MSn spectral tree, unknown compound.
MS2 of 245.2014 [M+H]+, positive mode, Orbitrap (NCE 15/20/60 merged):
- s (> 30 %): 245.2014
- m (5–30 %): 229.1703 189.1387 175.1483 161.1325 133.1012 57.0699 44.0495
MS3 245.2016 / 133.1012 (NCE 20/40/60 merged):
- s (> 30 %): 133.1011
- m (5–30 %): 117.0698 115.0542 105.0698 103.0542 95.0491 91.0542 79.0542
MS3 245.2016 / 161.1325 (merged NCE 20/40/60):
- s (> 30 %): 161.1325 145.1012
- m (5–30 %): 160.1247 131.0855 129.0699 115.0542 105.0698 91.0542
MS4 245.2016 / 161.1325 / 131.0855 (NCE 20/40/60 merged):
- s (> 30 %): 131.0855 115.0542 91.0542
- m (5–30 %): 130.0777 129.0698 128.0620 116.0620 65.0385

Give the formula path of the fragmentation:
C16H25N2+, minus C4H8N2 gives C12H17+, minus C2H6 gives C10H11+
Based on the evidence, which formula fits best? C16H24N2
Class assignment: Benzenoids > Benzene and substituted derivatives > Phenylpropanes
Can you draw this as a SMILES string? C1(Cc2c(C)cc(C(C)(C)C)cc2C)=NCCN1
Name: xylometazoline
